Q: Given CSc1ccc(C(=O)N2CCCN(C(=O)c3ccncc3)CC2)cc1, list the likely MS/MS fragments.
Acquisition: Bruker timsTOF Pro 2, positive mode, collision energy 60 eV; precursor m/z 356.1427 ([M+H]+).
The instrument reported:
77.0388=108
79.0418=173
79.0544=250
80.0503=289
106.0289=56
123.0268=453
135.0554=56
135.9985=63
137.0057=99
151.0218=999
153.0185=63
